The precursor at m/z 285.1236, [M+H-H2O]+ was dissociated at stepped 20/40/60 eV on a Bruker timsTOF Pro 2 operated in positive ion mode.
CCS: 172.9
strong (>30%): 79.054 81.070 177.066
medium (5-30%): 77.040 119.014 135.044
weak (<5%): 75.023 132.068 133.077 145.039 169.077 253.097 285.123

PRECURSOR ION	C16H17N2O3+
FRAGMENTS	177.066 C9H9N2O2+; 135.044 C8H7O2+; 119.014 C7H3O2+; 81.070 C6H9+; 79.054 C6H7+
FORMULA	C16H18N2O4
SMILES	COC(=O)c1ccc(-c2noc(CC3(O)CCCC3)n2)cc1
NAME	methyl 4-{5-[(1-hydroxycyclopentyl)methyl]-1,2,4-oxadiazol-3-yl}benzoate
